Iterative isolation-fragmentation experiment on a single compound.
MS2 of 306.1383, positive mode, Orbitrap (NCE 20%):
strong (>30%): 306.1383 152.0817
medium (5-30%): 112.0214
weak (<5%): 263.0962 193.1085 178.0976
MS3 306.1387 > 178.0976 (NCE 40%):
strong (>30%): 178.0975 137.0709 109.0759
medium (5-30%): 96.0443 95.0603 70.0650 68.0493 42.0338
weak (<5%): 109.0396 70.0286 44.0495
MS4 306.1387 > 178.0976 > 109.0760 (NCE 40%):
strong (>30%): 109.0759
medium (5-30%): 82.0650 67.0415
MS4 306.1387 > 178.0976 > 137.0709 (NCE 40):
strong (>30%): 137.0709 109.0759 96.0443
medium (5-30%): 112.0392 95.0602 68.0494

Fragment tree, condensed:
C14H20N5OS+ -(C5H8N2S)-> C9H12N3O+ -(C2H3N)-> C7H9N2O+
{"adduct": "[M+H]+", "formula": "C14H19N5OS", "smiles": "c1(N2CCN(Cc3csc(C)n3)CC2)cc(OC)ncn1", "name": "4-methoxy-6-{4-[(2-methyl-1,3-thiazol-4-yl)methyl]piperazin-1-yl}pyrimidine"}
